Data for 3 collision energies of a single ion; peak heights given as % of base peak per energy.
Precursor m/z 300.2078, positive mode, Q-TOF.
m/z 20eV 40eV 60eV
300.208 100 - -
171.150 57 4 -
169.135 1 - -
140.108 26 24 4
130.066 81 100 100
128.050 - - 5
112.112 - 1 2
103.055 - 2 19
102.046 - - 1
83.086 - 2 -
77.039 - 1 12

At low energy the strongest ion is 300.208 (C18H26N3O+), but at high energy 130.066 (C9H8N+) outgrows it.
1. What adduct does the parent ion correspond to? [M+H]+
2. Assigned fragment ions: 171.150 C9H19N2O+; 140.108 C8H14NO+; 130.066 C9H8N+; 77.039 C6H5+
3. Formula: C18H25N3O
4. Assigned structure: CC1CC(C(=O)N(C)Cc2cc3ccccc3[nH]2)CCN1C
